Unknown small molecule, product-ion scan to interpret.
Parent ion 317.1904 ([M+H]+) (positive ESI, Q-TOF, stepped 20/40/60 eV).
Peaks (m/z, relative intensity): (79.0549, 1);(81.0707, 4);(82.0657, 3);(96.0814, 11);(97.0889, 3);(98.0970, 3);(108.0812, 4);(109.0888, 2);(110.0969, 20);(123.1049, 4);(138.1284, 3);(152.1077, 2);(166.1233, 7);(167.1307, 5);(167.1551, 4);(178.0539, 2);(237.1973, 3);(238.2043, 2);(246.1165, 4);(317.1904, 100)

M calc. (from [M+H]+): 317.1904 - 1.0073 = 316.1831 Da
Note: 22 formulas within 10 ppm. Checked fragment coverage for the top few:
C13H22F2N6O +2.6 ppm, 90%
C15H28N2O3S +3.4 ppm, 100%
C13H25FN6S -4.5 ppm, 80%
C16H21FN6 +6.2 ppm, 84%
C12H24N6O4 -8.8 ppm, 91%
Flag: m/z 246.1165 has no C12H24N6O4-derived formula; C15H28N2O3S gives C11H20NO3S+.
Consensus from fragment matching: C15H28N2O3S (+3.4 ppm error, RDBE 3).
Which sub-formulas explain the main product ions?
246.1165 C11H20NO3S+, loss of pyrrolidine (C4H9N)
167.1551 C10H19N2+, loss of C5H10O3S
167.1307 C10H17NO+, loss of C5H12NO2S
166.1233 C10H16NO+, loss of C5H13NO2S
123.1049 C8H13N+, loss of C7H16NO3S
110.0969 C7H12N+, loss of C8H17NO3S
108.0812 C7H10N+, loss of C8H19NO3S
96.0814 C6H10N+, loss of C9H19NO3S
81.0707 C6H9+, loss of C9H20N2O3S
Fragment-to-structure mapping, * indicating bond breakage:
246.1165 *C1CCCN(C(=O)C(C)(C)S(C)(=O)=O)CC1
167.1551 *N1CCCC(N2CCCC2)CC1
167.1307 *C1CCCN(C(=O)C(*)(C)C)CC1
166.1233 *C1CCCN(C(=O)C(*)(C)C)CC1
Best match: CC(C)(C(=O)N1CCCC(N2CCCC2)CC1)S(C)(=O)=O [C15H28N2O3S]
